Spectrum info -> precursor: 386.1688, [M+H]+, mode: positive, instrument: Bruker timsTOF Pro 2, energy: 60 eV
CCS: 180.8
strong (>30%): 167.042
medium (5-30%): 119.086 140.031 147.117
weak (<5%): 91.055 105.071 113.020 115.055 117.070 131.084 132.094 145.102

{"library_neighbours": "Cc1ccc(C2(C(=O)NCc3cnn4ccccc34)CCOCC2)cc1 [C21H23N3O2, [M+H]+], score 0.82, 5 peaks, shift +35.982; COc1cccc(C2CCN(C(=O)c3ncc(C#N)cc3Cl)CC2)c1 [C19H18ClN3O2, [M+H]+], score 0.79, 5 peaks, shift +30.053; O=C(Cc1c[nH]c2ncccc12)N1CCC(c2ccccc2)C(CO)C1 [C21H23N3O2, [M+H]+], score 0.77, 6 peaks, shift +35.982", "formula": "C21H21F2N3O2", "precursor_ion": "C21H22F2N3O2+", "smiles": "Cc1cc(C)c(CCNC(=O)Cn2c(=O)cnc3cc(F)c(F)cc32)c(C)c1"}
